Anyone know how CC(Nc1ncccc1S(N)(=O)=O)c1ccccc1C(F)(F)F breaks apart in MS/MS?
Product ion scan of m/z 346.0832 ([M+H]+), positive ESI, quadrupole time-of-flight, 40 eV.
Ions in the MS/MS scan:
strong (>30%): 93.0452 [C5H5N2+] 133.0457 153.0519 205.0770
medium (5-30%): 157.0074 [C5H5N2O2S+] 173.0582 [C9H8F3+] 174.0343 269.0390 286.0652 [C14H12N3O2S+]
weak (<5%): 178.0658 222.1027 223.0874 224.0401 251.0521 252.0390 306.0704 [C14H13FN3O2S+]
Ion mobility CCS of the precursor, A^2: 168.3
